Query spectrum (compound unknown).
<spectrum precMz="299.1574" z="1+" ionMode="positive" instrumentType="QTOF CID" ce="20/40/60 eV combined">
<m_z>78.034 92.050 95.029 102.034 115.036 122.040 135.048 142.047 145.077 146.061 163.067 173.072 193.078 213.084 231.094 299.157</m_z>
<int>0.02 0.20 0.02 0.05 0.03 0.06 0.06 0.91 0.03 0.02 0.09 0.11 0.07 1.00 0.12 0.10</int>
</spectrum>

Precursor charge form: [M+H]+. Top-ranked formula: C15H20F2N2O2. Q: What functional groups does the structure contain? amide, pyridine, morpholine. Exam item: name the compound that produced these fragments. 1-(3-ethyl-3-methylmorpholin-4-yl)-2,2-difluoro-2-(3-methylpyridin-2-yl)ethan-1-one. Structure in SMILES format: CCC1(C)COCCN1C(=O)C(F)(F)c1ncccc1C.
